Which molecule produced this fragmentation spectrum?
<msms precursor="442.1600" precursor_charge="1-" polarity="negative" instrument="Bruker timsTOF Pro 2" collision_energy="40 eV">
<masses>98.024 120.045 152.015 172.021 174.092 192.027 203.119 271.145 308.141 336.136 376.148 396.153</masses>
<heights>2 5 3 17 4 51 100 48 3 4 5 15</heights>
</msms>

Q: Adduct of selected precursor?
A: [M+HCOO]-
Q: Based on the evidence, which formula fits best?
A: C19H22F3N3O3
Q: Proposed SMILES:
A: C(N1CC(C(=O)N2CCC(NC(=O)c3ccccc3)CC2)CC1=O)C(F)(F)F
